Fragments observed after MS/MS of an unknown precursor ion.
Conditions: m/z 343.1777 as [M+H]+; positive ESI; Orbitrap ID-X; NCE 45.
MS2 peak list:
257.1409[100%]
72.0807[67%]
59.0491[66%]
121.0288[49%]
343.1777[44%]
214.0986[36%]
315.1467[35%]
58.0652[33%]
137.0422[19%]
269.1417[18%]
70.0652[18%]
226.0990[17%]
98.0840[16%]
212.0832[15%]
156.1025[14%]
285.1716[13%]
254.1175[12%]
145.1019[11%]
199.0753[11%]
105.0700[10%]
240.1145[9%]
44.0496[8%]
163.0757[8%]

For [M+H]+ the neutral molecule weighs 343.1777 - 1.0073 = 342.1704.
Even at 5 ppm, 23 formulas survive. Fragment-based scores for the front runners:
C11H28ClN6O2P +1.3 ppm, 80%
C9H24FN8O3P +3.3 ppm, 86%
C18H22N4O3 +3.6 ppm, 97%
Chosen: C18H22N4O3. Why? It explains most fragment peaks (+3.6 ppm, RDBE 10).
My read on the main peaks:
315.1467 C16H19N4O3+, loss of ethylene (C2H4)
269.1417 C15H17N4O+, loss of C3H6O2
257.1409 C14H17N4O+, loss of C4H6O2
214.0986 C12H12N3O+, loss of C6H11NO2
72.0807 C4H10N+, loss of C14H13N3O3
59.0491 C3H7O+, loss of C15H16N4O2
58.0652 C3H8N+, loss of C15H15N3O3
Substructure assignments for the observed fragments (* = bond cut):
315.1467 *OCC(=O)N1CCN(c2cc(=O)[nH]nc2-c2ccccc2)CC1
257.1409 *N1CCN(c2cc(=O)[nH]nc2-c2ccccc2)CC1
59.0491 *COCC
Spectrum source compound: CCOCC(=O)N1CCN(c2cc(=O)[nH]nc2-c2ccccc2)CC1, C18H22N4O3.
